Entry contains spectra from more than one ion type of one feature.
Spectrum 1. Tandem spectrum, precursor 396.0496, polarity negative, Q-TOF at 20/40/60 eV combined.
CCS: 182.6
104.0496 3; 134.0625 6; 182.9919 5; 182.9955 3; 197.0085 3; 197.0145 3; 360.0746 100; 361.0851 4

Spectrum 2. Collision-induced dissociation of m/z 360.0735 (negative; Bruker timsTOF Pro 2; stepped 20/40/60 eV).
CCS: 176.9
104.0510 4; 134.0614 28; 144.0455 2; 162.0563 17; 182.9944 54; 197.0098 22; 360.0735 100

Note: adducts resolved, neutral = 361.0802 from 396.0496 as [M+Cl]-; 361.0808 from 360.0735 as [M-H]-.
1. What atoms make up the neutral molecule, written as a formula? C15H15ClF3N3O2
2. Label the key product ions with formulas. from the [M-H]- precursor, 197.0098 C6H5ClF3N2-, 182.9944 C5H3ClF3N2-, 162.0563 C9H8NO2-, 134.0614 C8H8NO-, 104.0510 C7H6N-
3. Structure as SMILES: Cc1c(Cl)c(C(F)(F)F)nn1CC(=O)NCc1ccccc1CO
